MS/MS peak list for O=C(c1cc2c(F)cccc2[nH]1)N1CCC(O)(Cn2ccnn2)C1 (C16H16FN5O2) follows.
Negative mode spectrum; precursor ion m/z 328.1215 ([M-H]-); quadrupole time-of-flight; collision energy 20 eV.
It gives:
Small [below 5%]: 241.0776 [C14H10FN2O-]
Medium [5-30%]: 191.0613 [C13H7N2-]	310.1110 [C16H13FN5O-]
Large [above 30% of base peak]: 245.0730 [C13H10FN2O2-]	259.0892 [C14H12FN2O2-]	328.1216 [C16H15FN5O2-]
Ion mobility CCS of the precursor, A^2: 172.4
